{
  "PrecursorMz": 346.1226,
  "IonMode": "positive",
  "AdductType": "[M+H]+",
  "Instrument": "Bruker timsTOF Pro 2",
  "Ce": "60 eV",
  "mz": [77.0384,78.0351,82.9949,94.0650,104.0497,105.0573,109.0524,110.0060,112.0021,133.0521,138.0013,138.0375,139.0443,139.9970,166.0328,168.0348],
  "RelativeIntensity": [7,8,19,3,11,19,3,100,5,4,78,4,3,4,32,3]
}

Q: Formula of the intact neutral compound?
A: C17H19N3O3S
Q: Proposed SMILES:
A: c1(C(=O)Nc2cccc(OCC(=O)NC)c2)ccc(SCC)nc1
